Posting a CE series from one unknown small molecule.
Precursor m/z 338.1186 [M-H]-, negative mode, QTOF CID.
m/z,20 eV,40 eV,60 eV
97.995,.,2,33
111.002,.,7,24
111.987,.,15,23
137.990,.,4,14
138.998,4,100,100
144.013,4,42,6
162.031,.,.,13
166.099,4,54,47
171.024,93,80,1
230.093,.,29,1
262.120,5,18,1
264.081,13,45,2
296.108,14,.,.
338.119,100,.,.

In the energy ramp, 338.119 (C15H20N3O4S-) starts as the base peak and 138.998 (C5H3N2OS-) ends as it.
1. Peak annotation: 296.108 C13H18N3O3S-, 264.081 C12H14N3O2S-, 144.013 C5H6NO2S-, 138.998 C5H3N2OS-, 137.990 C5H2N2OS-, 111.987 C4H2NOS-, 111.002 C4H3N2S-, 97.995 C3H2N2S-
2. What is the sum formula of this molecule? C15H21N3O4S
3. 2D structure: COC(=O)Cc1csc(NC(=O)C(NC(C)=O)C2CCCC2)n1
